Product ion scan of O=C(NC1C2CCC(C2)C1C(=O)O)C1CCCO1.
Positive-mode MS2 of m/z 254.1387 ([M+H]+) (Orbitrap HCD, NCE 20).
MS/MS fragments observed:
254.1387:3 236.1283:100 139.0751:3 138.0910:28 121.0645:42 71.0489:3
